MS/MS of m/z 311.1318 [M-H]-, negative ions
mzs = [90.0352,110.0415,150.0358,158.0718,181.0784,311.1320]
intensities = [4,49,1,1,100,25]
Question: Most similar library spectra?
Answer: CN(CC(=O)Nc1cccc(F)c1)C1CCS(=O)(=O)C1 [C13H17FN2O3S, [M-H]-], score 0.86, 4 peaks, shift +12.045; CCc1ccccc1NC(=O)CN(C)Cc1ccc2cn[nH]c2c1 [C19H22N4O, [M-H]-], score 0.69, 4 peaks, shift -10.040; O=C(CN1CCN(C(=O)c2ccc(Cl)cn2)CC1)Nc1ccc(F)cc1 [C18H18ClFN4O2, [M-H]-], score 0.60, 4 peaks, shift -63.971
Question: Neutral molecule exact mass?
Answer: 312.1386
Question: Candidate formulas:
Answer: C9H19ClF2N8 (+0.5 ppm), C17H17FN4O (+1.4 ppm), C14H21FN4OS (-9.4 ppm); 35 CHNOPSFCl formulas within 10 ppm
Question: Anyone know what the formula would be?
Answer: C17H17FN4O
Question: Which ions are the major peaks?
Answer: 181.0784 C9H10FN2O-; 110.0415 C6H5FN-; 90.0352 C6H4N-
Question: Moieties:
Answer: amide, tertiary amine, benzene ring, pyrazole, aryl fluoride
Question: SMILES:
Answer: c1(F)cccc(NC(=O)CN(C)Cc2ccc3cn[nH]c3c2)c1
Question: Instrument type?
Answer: Bruker timsTOF Pro 2
Question: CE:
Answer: stepped 20/40/60 eV
Question: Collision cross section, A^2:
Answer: 173.5
